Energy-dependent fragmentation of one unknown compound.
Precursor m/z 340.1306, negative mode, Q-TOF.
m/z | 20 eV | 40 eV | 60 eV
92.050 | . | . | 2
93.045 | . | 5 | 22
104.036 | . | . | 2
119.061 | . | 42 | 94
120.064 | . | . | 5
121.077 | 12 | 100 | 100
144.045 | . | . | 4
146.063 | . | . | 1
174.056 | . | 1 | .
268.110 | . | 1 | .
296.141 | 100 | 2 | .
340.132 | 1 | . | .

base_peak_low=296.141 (C17H18N3O2-); base_peak_high=121.077 (C7H9N2-)
{"adduct": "[M-H]-", "fragments": "296.141 C17H18N3O2-, 121.077 C7H9N2-, 119.061 C7H7N2-, 93.045 C5H5N2-", "formula": "C18H19N3O4", "smiles": "O=C(NC(C(=O)O)c1ccc2c(c1)CCO2)c1cnn2c1CCCC2"}
